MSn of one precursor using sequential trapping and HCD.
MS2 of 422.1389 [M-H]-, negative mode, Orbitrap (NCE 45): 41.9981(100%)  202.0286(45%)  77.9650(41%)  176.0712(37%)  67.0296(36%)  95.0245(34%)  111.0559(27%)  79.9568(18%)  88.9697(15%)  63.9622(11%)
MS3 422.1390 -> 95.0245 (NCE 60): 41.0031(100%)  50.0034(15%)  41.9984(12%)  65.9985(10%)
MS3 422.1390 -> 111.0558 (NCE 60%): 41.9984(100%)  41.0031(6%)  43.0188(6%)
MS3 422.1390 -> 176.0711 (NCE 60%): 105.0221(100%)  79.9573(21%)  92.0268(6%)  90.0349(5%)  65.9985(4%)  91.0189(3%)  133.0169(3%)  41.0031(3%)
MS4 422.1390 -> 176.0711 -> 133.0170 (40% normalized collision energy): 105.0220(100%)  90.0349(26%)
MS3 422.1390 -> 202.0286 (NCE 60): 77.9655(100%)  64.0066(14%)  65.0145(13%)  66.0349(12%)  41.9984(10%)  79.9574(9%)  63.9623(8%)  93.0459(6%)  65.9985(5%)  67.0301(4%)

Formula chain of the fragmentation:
C19H24N3O6S- -(C15H21NO5S)-> C4H3N2O-
C19H24N3O6S- -(C14H17NO5S)-> C5H7N2O-
C19H24N3O6S- -(C9H14N2O4S)-> C10H10NO2- -(C3H7)-> C7H3NO2-
C19H24N3O6S- -(C13H16O3)-> C6H8N3O3S-
FORMULA	C19H25N3O6S
SMILES	CCCOc1ccc(C(=O)NS(=O)(=O)c2cnn3c2OCCC3)c(OCCC)c1
